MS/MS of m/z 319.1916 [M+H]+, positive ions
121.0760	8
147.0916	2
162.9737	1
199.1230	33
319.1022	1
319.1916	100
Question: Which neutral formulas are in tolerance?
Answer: C20H22N4 (-0.4 ppm), C17H31FS2 (-2.5 ppm), C19H26O4 (+3.8 ppm); 10 CHNOPSFCl formulas within 5 ppm
Question: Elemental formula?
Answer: C20H22N4
Question: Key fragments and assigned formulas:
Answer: 199.1230 C13H15N2+, 121.0760 C7H9N2+
Question: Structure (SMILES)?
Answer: Cc1ccc2cc(C)c(N3CCN(c4ccccn4)CC3)nc2c1
Question: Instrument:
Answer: Orbitrap ID-X
Question: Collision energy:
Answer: NCE 20%
